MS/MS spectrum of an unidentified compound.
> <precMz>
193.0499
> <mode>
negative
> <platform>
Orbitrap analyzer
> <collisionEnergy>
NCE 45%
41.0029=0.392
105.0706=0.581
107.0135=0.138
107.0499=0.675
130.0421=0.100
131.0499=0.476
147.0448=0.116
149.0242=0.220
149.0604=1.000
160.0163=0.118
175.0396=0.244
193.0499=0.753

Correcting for [M-H]-, the parent compound comes out at 193.0499 + 1.0073 = 194.0572 Da.
4 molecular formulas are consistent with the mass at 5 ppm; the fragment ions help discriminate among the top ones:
C5H11ClN4O2 +0.6 ppm, 15%
C8H12F2OS -2.7 ppm, 55%
C11H11FS +3.2 ppm, 14%
C10H10O4 -3.8 ppm, 100%
Peak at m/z 149.0604: consistent with C9H9O2- from C10H10O4, impossible for C8H12F2OS.
Note: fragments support C10H10O4 best. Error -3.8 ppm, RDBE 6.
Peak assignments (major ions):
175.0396 C10H7O3-, loss of water (H2O)
149.0604 C9H9O2-, loss of carbon dioxide (CO2)
149.0242 C8H5O3-, loss of C2H4O
131.0499 C9H7O-, loss of CH2O3
107.0499 C7H7O-, loss of C3H2O3
105.0706 C8H9-, loss of C2O4
41.0029 C2HO-, loss of C8H8O3
Natural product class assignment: Shikimates and Phenylpropanoids / Coumarins / Isocoumarins
Source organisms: Lachnum papyraceum, Aspergillus terreus
The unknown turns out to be 6-Hydroxymellein; its formula is C10H10O4 and its SMILES is CC1Cc2cc(O)cc(O)c2C(=O)O1.
